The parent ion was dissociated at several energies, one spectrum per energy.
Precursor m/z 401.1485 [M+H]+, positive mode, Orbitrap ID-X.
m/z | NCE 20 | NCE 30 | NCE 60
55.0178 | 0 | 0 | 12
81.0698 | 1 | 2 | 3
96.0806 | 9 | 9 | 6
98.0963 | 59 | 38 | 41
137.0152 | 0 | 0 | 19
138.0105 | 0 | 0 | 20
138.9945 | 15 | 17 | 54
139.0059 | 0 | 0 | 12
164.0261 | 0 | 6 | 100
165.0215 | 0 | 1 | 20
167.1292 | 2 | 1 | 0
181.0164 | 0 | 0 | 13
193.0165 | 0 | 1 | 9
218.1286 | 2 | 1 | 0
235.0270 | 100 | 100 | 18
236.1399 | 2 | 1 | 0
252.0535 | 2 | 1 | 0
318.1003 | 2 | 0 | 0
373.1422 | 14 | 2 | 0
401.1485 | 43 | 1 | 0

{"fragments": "235.0270 C11H8ClN2O2+; 181.0164 C8H6ClN2O+; 165.0215 C8H6ClN2+; 98.0963 C6H12N+; 55.0178 C3H3O+", "formula": "C19H21ClN6O2", "smiles": "O=C(CCc1nnc(-c2ccc(Cl)cc2)o1)N1CCC(Cn2ccnn2)CC1"}
